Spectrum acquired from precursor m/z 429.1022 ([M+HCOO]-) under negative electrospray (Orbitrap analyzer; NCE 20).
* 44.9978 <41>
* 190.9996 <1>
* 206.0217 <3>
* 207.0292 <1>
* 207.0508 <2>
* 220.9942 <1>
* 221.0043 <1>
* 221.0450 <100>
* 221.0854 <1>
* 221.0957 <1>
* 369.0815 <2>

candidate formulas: C24H17ClN2O (+2.8 ppm), C17H20O10 (-4.3 ppm), C20H23Cl2FO2 (-5.0 ppm); 82 CHNOPSFCl formulas within 5 ppm
formula: C17H20O10
np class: Shikimates and Phenylpropanoids > Coumarins
name: 6,7-dimethoxy-8-[(2S,3R,4S,5S,6R)-3,4,5-trihydroxy-6-(hydroxymethyl)oxan-2-yl]oxychromen-2-one
smiles: COc1cc2ccc(=O)oc2c(OC2OC(CO)C(O)C(O)C2O)c1OC
reported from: Salsola laricifolia
